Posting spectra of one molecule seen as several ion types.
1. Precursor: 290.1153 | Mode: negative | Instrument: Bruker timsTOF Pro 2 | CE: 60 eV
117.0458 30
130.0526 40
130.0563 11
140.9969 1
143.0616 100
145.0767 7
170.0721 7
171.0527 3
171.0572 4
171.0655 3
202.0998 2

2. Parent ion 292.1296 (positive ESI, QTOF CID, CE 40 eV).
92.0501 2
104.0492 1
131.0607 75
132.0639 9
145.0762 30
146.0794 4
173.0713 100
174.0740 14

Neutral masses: 291.1226 from 290.1153 as [M-H]-, 291.1223 from 292.1296 as [M+H]+.
{"formula": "C14H17N3O4", "fragments": "from the [M-H]- precursor, 170.0721 C10H8N3-, 145.0767 C9H9N2-, 143.0616 C9H7N2-, 130.0526 C5H8NO3-, 117.0458 C7H5N2-", "name": "3-[3-(1H-1,3-benzodiazol-2-yl)propanamido]-2-hydroxy-2-methylpropanoic acid", "smiles": "CC(O)(CNC(=O)CCc1nc2ccccc2[nH]1)C(=O)O"}
